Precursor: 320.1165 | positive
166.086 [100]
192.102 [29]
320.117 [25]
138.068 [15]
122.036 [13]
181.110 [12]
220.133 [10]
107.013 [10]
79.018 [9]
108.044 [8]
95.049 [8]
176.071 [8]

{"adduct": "[M+H]+", "formula": "C13H21NO6S", "rdbe": "4", "groups": "alcohol, methoxy, aniline nitrogen, sulfonic acid, benzene ring", "smiles": "c1c(OC)cc(OC)cc1N(CC)CC(O)CS(=O)(=O)O", "name": "DAOS", "instrument": "Orbitrap ID-X, MSn scans merged into one pseudo-MS2", "collision_energy": "NCE 20/40/45/60 merged"}
